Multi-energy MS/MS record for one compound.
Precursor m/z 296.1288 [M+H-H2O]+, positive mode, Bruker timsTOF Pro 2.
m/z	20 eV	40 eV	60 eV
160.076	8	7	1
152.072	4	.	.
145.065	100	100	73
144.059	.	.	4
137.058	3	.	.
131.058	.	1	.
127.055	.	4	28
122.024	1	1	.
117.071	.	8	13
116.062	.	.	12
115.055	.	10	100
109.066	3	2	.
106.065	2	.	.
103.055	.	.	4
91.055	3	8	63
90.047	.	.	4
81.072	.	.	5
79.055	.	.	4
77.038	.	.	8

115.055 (C9H7+) becomes the base peak at high energy, while 145.065 (C10H9O+) holds that role at low energy.
Major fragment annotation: 145.065 C10H9O+, 127.055 C10H7+, 117.071 C9H9+, 116.062 C9H8+, 115.055 C9H7+, 91.055 C7H7+
Elemental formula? C18H19NO4
Structural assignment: Cc1c(CNC(=O)C2CC3(C2)CC3C(=O)O)oc2ccccc12
